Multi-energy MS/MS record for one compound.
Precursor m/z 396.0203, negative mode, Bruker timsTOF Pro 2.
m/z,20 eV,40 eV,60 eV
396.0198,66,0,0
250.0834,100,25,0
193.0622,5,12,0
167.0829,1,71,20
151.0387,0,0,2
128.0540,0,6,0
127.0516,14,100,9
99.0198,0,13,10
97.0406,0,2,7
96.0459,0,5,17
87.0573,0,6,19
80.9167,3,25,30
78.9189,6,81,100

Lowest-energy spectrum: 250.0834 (C11H12N3O4-) on top. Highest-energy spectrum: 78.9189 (Br-) on top.
Which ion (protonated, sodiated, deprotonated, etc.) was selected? [M-H]-
Can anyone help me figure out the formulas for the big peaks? 250.0834 C11H12N3O4-, 193.0622 C9H9N2O3-, 167.0829 C8H11N2O2-, 127.0516 C5H7N2O2-, 99.0198 C3H3N2O2-, 96.0459 C5H6NO-, 87.0573 C3H7N2O-, 78.9189 Br-
Which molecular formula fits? C15H16BrN3O5
Best-matching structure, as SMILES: CC(NC(=O)CNC(=O)c1ccc(Br)o1)C(=O)NCc1ccco1
Compound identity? 2-{2-[(5-bromofuran-2-yl)formamido]acetamido}-N-[(furan-2-yl)methyl]propanamide
